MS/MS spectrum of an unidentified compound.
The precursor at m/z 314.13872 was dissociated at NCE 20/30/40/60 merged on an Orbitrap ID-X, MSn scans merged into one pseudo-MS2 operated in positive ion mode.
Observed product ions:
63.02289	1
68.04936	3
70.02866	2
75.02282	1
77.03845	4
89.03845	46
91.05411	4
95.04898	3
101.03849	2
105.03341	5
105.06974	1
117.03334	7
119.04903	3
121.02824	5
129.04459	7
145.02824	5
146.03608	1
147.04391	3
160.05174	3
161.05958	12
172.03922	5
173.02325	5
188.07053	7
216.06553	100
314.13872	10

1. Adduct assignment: [M+H]+
2. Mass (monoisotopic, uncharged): 313.1314
3. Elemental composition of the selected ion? C18H20NO4+
4. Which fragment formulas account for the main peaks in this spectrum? 216.06553 C12H10NO3+; 188.07053 C11H10NO2+; 173.02325 C10H5O3+; 172.03922 C10H6NO2+; 145.02824 C9H5O2+; 121.02824 C7H5O2+; 117.03334 C8H5O+; 105.03341 C7H5O+
5. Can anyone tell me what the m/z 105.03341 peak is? C7H5O+
6. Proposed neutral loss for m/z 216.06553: C6H10O
7. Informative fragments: 77.03845 = phenyl
8. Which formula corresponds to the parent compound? C18H19NO4
9. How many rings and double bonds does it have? 10
10. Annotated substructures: amide, benzene ring
11. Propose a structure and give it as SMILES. c1ccc2c(=O)cc(C(=O)N3CCOC34CCCCC4)oc2c1
